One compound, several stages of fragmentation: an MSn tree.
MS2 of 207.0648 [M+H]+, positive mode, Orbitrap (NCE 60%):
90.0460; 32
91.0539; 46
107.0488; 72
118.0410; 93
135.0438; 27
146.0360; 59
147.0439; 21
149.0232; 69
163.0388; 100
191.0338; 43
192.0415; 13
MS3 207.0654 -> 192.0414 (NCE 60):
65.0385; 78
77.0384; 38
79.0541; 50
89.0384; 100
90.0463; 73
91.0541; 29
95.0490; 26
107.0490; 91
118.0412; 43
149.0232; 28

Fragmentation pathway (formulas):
C11H11O4+ -(CH3)-> C10H8O4+
{"formula": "C11H10O4", "smiles": "COc1ccc2ccc(=O)oc2c1OC", "name": "7,8-Dimethoxycoumarin"}
